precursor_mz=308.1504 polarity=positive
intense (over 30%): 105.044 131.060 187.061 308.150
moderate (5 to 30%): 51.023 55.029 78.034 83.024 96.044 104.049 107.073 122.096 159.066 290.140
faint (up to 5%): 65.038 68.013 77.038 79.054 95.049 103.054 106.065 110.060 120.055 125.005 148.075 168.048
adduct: [M+H]+
neutral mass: 307.1433
candidate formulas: C13H22FNO6 (0.0 ppm), C17H17N5O (-0.6 ppm), C9H21N7O3S (+1.5 ppm), C12H17F4N5 (+3.6 ppm), C14H23F2NO2S (+4.5 ppm); 12 CHNOPSFCl formulas within 5 ppm
formula: C17H17N5O
neutral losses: H2O (water) to 290.140
name: N~1~-(3,5-DIMETHYLPHENYL)-2-[3-(2-PYRIDYL)-1H-1,2,4-TRIAZOL-5-YL]ACETAMIDE
smiles: Cc1cc(C)cc(NC(=O)Cc2nc(-c3ccccn3)n[nH]2)c1
instrument: Orbitrap ID-X, MSn scans merged into one pseudo-MS2
collision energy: merged NCE 20/30/40/60
